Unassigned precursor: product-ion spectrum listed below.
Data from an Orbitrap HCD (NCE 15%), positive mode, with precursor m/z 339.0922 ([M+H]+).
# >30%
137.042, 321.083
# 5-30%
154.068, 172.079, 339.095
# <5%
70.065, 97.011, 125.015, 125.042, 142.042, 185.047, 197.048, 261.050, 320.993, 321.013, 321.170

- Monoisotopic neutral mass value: 338.0856
- Deduce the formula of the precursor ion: C16H20ClN2O2S+
- Assigned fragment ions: 321.083 C16H18ClN2OS+; 197.048 C9H10ClN2O+; 185.047 C8H10ClN2O+; 172.079 C8H14NOS+; 154.068 C8H12NS+; 137.042 C8H9S+
- What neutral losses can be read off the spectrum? H2O (water) to 321.083
- Predicted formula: C16H19ClN2O2S
- Calc. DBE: 8
- Can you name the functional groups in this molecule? alcohol; urea; benzene ring; thiophene; aryl chloride
- In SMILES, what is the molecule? CC(O)(CNC(=O)NCc1ccc(Cl)cc1)Cc1ccsc1
